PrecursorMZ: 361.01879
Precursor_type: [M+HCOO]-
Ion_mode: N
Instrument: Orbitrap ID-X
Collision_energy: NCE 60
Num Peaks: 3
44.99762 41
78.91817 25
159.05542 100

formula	C15H13BrN2O
rdbe	10
smiles	CC1(c2ccc(Br)cc2)NC(=O)c2ccccc2N1
name	2-(4-bromophenyl)-2-methyl-2,3-dihydro-4(1H)-quinazolinone
